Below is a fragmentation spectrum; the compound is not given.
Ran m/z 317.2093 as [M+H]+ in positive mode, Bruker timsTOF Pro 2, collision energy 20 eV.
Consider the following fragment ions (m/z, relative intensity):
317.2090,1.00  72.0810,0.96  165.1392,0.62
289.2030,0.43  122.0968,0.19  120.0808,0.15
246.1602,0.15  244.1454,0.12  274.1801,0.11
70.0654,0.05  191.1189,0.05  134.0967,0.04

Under [M+H]+, neutral M equals 317.2093 - 1.0073 = 316.2020 Da.
The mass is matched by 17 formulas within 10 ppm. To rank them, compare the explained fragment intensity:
C16H24N6O +2.7 ppm, 100%
C13H25FN6O2 -0.9 ppm, 83%
C16H32N2S2 +4.2 ppm, 79%
Since C16H24N6O explains more fragment intensity than any rival, it was chosen (+2.7 ppm, RDBE 8).
Main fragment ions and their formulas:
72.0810 C4H10N+, loss of C12H15N5O
70.0654 C4H8N+, loss of C12H17N5O
Substructures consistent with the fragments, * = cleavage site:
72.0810 *CCN(C)C
70.0654 *CCN(C)C
ID: CN(C)CCn1nnc2c1CC(c1nc(C3(C)CC3)no1)CC2  FORMULA: C16H24N6O
